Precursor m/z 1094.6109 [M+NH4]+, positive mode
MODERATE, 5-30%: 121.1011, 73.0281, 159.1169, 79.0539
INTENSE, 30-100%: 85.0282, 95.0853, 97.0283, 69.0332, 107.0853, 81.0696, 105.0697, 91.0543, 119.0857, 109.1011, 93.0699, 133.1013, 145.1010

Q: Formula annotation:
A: C53H88O22
Q: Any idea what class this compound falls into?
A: Prenol lipids / Terpene glycosides
Q: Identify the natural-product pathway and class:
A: Terpenoids; Triterpenoids; Oleanane triterpenoids
Q: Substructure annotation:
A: alcohol, glycoside
Q: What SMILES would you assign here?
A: CC1(C)CCC2(COC3OC(CO)C(O)C(O)C3O)C(O)CC3(C)C(=CCC4C5(C)CCC(OC6OC(COC7OC(COC8OCC(O)C(O)C8O)C(O)C(O)C7O)C(O)C(O)C6O)C(C)(C)C5CCC43C)C2C1
Q: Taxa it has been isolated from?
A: Gymnema sylvestre
Q: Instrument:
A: Orbitrap ID-X
Q: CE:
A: NCE 60%
